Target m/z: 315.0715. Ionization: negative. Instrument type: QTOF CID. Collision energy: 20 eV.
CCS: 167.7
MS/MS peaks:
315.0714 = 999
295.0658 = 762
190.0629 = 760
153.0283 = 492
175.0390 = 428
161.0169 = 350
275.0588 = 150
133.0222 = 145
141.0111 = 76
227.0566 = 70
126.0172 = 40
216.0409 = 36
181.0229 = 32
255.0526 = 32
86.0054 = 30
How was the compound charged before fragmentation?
[M-H]-
Q: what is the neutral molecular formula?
C12H11F3N4O3
Output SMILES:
n1cc(-c2noc(CC(=O)NCC(F)(F)F)n2)ccc1OC
